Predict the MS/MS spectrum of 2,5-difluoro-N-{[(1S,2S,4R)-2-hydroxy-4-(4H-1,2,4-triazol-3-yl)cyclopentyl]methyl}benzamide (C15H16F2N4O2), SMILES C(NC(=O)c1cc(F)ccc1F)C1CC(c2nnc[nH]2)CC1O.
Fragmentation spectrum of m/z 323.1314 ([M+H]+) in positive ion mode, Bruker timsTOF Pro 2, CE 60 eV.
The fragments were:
77.0390 ... 19 (C6H5+)
79.0548 ... 13 (C6H7+)
82.0403 ... 4 (C3H4N3+)
94.0656 ... 8 (C6H8N+)
104.0501 ... 4
106.0658 ... 4
108.0562 ... 3 (C5H6N3+)
113.0203 ... 61 (C6H3F2+)
120.0563 ... 9
133.0641 ... 32
141.0164 ... 100 (C7H3F2O+)
148.0878 ... 14
CCS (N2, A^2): 173.4
